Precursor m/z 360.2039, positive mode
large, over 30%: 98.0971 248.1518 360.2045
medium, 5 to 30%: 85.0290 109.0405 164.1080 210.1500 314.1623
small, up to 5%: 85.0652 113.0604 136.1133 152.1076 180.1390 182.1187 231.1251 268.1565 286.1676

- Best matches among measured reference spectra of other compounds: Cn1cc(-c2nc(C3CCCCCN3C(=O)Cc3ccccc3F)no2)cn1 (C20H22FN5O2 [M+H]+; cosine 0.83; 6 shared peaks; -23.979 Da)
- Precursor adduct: [M+H]+
- What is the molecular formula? C18H25N5O3
- Groups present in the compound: amide, pyrazole
- SMILES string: CCOC1CC1C(=O)N1CCCCCC1c1noc(-c2cnn(C)c2)n1
- Which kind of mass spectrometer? Bruker timsTOF Pro 2
- CE: 20/40/60 eV combined
- Collision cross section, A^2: 190.0
